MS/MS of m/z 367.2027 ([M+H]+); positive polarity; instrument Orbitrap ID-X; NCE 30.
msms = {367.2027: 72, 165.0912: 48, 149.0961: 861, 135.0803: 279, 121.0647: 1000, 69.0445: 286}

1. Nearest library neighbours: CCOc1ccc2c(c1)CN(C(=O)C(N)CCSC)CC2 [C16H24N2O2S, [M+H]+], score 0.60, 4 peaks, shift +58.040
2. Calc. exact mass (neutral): 366.1943
3. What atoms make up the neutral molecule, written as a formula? C22H26N2O3
4. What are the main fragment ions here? 149.0961 C10H13O+; 121.0647 C8H9O+; 69.0445 C3H5N2+
5. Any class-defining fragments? 121.0647 = methoxybenzyl
6. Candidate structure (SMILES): COc1ccc(CCCOC(Cn2ccnc2)c2ccc(OC)cc2)cc1
